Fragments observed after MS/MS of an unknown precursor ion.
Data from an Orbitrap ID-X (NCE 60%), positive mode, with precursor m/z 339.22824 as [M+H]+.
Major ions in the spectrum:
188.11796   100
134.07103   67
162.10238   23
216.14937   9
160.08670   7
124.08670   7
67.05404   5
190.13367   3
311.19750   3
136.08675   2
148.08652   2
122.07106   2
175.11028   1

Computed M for [M+H]+: 339.22824 - 1.0073 = 338.2210
5 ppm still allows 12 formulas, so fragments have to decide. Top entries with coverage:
C19H26N6 -2.8 ppm, 100%
C21H29F3 -3.5 ppm, 4%
C12H31N6O3P +4.3 ppm, 7%
Unlike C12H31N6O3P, C19H26N6 can explain m/z 311.19750, namely as C17H23N6+.
The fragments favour C19H26N6 (-2.8 ppm; RDBE 10).
What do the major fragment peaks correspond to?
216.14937 C13H18N3+, loss of C6H9N3
190.13367 C11H16N3+, loss of C8H11N3
188.11796 C11H14N3+, loss of C8H13N3
162.10238 C9H12N3+, loss of C10H15N3
160.08670 C9H10N3+, loss of C10H17N3
134.07103 C7H8N3+, loss of C12H19N3
124.08670 C6H10N3+, loss of C13H17N3
67.05404 C5H7+, loss of C14H20N6
Bond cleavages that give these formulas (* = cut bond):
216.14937 *C1CCCN(c2cc(C3CCC3)ncn2)C1
134.07103 *C(*)N(C)c1ncc(C)cn1
124.08670 *N(C)c1ncc(C)cn1
Compound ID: N-[1-(6-cyclobutylpyrimidin-4-yl)piperidin-3-yl]-N,5-dimethylpyrimidin-2-amine; molecular formula C19H26N6; SMILES c1nc(N(C)C2CCCN(c3cc(C4CCC4)ncn3)C2)ncc1C
